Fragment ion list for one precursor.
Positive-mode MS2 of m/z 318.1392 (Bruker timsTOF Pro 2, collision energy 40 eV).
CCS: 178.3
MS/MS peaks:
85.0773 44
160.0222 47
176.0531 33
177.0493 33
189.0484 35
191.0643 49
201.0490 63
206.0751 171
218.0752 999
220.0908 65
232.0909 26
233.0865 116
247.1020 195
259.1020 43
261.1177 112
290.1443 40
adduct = [M+H]+
formula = C15H19N5OS
smiles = Nc1nc(CN2CCNC(=O)C2)nc2sc3c(c12)CCCC3
